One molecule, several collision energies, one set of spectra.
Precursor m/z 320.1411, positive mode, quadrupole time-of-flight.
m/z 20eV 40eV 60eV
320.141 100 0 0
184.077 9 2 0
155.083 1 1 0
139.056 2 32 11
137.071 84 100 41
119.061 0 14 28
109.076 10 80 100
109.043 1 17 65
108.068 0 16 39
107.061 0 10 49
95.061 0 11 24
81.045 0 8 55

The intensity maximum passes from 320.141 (C16H19FN3O3+) at low energy to 109.076 (C6H9N2+) at high energy.
1. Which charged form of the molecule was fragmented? [M+H]+
2. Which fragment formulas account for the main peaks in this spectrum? 139.056 C8H8FO+; 137.071 C7H9N2O+; 119.061 C7H7N2+; 109.076 C6H9N2+; 109.043 C7H6F+; 108.068 C6H8N2+; 107.061 C6H7N2+; 95.061 C5H7N2+
3. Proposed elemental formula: C16H18FN3O3
4. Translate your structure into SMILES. Cc1ccc(F)c(OCC(=O)NC2(c3ncc[nH]3)CCOC2)c1
